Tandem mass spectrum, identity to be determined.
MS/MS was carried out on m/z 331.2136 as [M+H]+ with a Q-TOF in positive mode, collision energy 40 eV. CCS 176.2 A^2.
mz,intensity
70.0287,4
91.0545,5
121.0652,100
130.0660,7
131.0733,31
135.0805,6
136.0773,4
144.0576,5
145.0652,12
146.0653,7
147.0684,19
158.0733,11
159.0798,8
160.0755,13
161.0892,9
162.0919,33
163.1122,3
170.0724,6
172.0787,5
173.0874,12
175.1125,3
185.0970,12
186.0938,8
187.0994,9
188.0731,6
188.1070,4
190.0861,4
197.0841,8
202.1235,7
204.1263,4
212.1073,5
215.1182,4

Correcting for [M+H]+, the parent compound comes out at 331.2136 - 1.0073 = 330.2063 Da.
The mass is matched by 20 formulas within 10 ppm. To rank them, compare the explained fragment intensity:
C18H26N4O2 +2.3 ppm, 89%
C11H23FN10O +6.9 ppm, 84%
C13H24F2N8 -8.7 ppm, 76%
Fragment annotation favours C18H26N4O2, with a +2.3 ppm error and RDBE of 8.
Interpreting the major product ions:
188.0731 C11H10NO2+, loss of C7H17N3
187.0994 C10H11N4+, loss of C8H16O2
186.0938 C12H12NO+, loss of C6H15N3O
162.0919 C10H12NO+, loss of C8H15N3O
160.0755 C10H10NO+, loss of C8H17N3O
159.0798 C11H11O+, loss of C7H16N4O
147.0684 C7H7N4+, loss of C11H20O2
145.0652 C10H9O+, loss of C8H18N4O
121.0652 C8H9O+, loss of C10H18N4O; methoxybenzyl
Annotated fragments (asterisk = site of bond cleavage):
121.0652 *Cc1ccc(OC)cc1
Our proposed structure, COc1ccc(CC(C)CNC(=O)c2cn(C(C)(C)C)nn2)cc1, matches the formula C18H26N4O2.
